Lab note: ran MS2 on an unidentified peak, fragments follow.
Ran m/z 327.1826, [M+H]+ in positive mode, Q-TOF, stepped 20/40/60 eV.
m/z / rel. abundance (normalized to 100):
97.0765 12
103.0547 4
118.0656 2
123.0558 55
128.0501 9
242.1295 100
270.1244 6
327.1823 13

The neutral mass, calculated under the [M+H]+ assumption, is 327.1826 - 1.0073 = 326.1753 Da.
Within 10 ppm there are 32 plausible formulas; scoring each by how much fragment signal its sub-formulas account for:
C9H24FN8O2P +2.9 ppm, 68%
C18H22N4O2 +3.2 ppm, 100%
C11H19FN10O +7.9 ppm, 97%
Given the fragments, C18H22N4O2 is the most plausible formula (+3.2 ppm; RDBE 10).
Interpreting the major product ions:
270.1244 C15H16N3O2+, loss of C3H7N
242.1295 C14H16N3O+, loss of C4H7NO
128.0501 C9H6N+, loss of C9H17N3O2
123.0558 C6H7N2O+, loss of C12H16N2O
103.0547 C8H7+, loss of C10H16N4O2
97.0765 C5H9N2+, loss of C13H14N2O2
Bond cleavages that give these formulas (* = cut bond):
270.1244 *C(=O)C(Cc1ccccc1)NC(=O)c1cc(C)nn1C
242.1295 *C(Cc1ccccc1)NC(=O)c1cc(C)nn1C
123.0558 *C(=O)c1cc(C)nn1C
103.0547 *C(*)Cc1ccccc1
Spectrum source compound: Cc1cc(C(=O)NC(Cc2ccccc2)C(=O)NC2CC2)n(C)n1, C18H22N4O2.
